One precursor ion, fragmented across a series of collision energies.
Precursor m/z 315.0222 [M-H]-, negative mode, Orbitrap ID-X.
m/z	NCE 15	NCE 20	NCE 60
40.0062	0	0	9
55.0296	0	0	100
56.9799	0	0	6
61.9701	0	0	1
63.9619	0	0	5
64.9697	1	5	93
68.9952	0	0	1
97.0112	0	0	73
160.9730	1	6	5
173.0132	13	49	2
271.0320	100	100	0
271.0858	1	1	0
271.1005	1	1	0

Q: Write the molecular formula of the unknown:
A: C10H12N4O4S2
Q: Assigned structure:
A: Cc1csc(C(=O)O)c1S(=O)(=O)NCc1nncn1C
